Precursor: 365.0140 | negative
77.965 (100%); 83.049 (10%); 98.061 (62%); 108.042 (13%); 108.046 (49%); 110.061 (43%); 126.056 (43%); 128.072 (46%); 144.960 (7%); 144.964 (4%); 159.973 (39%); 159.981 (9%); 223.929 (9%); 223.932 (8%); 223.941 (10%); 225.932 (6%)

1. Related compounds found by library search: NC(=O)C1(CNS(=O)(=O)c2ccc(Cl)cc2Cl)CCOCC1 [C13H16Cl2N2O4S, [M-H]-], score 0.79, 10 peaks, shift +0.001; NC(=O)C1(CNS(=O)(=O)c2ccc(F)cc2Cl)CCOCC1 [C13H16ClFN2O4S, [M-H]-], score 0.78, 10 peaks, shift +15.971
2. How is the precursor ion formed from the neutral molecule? [M-H]-
3. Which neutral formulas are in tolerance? C11H8FN8O2PS (+0.1 ppm), C13H16Cl2N2O4S (+1.3 ppm), C8H14F3N4O3PS2 (+4.3 ppm), C9H14ClF2N2O7P (+4.8 ppm), C11H5F2N8O3P (+6.1 ppm); 175 CHNOPSFCl formulas within 10 ppm
4. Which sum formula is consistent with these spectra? C13H16Cl2N2O4S
5. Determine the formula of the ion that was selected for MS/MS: C13H15Cl2N2O4S-
6. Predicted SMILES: NC(=O)C1(CNS(=O)(=O)c2cc(Cl)ccc2Cl)CCOCC1
7. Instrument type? Bruker timsTOF Pro 2
8. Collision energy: 60 eV
9. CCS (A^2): 176.3
